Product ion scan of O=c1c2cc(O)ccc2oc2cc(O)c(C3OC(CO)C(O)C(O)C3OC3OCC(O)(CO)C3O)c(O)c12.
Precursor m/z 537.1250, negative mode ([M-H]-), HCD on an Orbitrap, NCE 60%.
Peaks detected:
# over 30%
59.0132 [C2H3O2-] / 267.0289 [C15H7O5-] / 285.0396 [C15H9O6-] / 315.0501 [C16H11O7-]
# 5 to 30%
71.0132 [C3H3O2-] / 89.0237 [C3H5O3-] / 243.0289 [C13H7O5-] / 255.0290 [C14H7O5-] / 256.0369 [C14H8O5-] / 257.0446 [C14H9O5-] / 269.0447 [C15H9O5-] / 297.0396 [C16H9O6-]
